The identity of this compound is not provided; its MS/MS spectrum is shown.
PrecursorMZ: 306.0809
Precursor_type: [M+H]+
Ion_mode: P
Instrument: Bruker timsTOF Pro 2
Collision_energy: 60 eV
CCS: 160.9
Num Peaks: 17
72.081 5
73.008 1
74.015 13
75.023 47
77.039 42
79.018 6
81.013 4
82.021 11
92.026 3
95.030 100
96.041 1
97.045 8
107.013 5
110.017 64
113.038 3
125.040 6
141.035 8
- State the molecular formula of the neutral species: C12H16FNO5S
- What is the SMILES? CCCN(CC(=O)O)S(=O)(=O)c1ccc(OC)c(F)c1
